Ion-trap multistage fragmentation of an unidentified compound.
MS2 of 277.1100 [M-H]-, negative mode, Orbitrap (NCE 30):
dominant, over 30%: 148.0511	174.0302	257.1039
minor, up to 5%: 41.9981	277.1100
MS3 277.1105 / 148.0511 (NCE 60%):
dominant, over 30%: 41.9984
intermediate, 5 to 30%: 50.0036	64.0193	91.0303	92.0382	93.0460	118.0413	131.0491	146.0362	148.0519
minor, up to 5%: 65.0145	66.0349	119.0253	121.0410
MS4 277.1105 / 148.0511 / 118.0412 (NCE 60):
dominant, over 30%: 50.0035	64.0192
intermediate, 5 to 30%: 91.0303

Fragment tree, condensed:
C13H14FN4O2-, minus C6H8FNO gives C7H6N3O-, minus CH2O gives C6H4N3-
Suggest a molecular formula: C13H15FN4O2. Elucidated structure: O=C1NCc2cc(NC(=O)N3CCCC(F)C3)cnc21.
